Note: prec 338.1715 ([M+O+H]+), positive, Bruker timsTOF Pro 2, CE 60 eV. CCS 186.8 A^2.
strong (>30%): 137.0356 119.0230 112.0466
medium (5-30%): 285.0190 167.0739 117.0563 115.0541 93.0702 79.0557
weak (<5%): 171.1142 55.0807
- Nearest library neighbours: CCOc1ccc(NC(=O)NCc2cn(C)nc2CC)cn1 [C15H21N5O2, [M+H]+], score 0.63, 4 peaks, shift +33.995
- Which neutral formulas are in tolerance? C16H23N3O4 (+1.4 ppm), C9H20F5N7 (-2.3 ppm), C11H24ClN7O2 (+4.1 ppm), C11H23F4N3O3 (+5.5 ppm), C11H21F2N7O2 (-9.9 ppm); 26 CHNOPSFCl formulas within 10 ppm
- What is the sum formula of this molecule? C16H23N3O4
- Assigned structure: Cc1cc(NC(=O)CCN2C(C(=O)O)CC3CCCCC32)no1
